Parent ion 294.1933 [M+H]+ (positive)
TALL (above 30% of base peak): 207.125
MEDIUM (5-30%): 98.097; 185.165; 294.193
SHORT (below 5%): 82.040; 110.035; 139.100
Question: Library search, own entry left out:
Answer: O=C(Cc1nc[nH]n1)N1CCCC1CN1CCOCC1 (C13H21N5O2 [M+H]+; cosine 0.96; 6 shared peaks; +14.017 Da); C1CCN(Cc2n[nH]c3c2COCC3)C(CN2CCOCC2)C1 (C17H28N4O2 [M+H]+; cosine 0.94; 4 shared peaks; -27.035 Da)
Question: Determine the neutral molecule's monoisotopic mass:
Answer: 293.1852
Question: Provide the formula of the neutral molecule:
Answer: C14H23N5O2
Question: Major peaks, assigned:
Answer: 207.125 C10H15N4O+, 185.165 C10H21N2O+, 98.097 C6H12N+, 82.040 C3H4N3+
Question: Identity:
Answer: 1-{2-[(morpholin-4-yl)methyl]piperidin-1-yl}-2-(1H-1,2,4-triazol-3-yl)ethan-1-one
Question: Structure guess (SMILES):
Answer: O=C(Cc1nc[nH]n1)N1CCCCC1CN1CCOCC1
Question: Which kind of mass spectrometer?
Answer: Bruker timsTOF Pro 2
Question: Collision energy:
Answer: stepped 20/40/60 eV
Question: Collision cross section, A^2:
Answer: 164.8
